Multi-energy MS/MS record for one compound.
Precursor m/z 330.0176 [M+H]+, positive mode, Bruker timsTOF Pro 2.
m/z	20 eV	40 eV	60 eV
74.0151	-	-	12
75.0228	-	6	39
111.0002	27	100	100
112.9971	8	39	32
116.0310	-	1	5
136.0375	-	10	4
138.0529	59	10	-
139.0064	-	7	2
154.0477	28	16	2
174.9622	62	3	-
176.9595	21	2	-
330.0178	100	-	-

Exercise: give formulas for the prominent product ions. 154.0477 C5H7F3NO+; 138.0529 C5H7F3N+; 75.0228 C6H3+; 74.0151 C6H2+. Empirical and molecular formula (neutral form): C11H11ClF3NO3S. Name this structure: 1-(3-chlorobenzenesulfonyl)-3-(trifluoromethyl)pyrrolidin-3-ol. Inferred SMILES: O=S(=O)(c1cccc(Cl)c1)N1CCC(O)(C(F)(F)F)C1.
